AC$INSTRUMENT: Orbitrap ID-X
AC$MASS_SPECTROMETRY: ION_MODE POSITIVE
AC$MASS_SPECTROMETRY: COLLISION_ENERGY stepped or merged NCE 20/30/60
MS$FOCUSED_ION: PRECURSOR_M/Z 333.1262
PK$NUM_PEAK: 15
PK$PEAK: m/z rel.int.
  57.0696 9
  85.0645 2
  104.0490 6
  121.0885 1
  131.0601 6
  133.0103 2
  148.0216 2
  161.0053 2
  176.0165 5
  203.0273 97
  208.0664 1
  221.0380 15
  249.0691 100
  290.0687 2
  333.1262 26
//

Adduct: [M+H]+
Neutral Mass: 332.1195
Formula: C17H20N2O3S
Diagnostic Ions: 57.0696 = butyl cation
Smiles: CCCCC(=O)Nc1nc(-c2ccccc2)c(C(=O)OCC)s1
